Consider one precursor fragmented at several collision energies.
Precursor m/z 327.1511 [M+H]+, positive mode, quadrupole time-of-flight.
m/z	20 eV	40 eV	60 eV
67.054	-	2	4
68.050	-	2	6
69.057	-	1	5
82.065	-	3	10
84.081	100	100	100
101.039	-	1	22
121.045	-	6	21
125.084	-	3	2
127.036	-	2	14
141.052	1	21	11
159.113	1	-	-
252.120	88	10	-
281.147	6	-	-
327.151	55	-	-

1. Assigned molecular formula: C16H20F2N2O3
2. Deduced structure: CC1(NCC(=O)O)CCN(C(=O)CCc2cc(F)ccc2F)C1
3. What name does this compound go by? 2-({1-[3-(2,5-difluorophenyl)propanoyl]-3-methylpyrrolidin-3-yl}amino)acetic acid
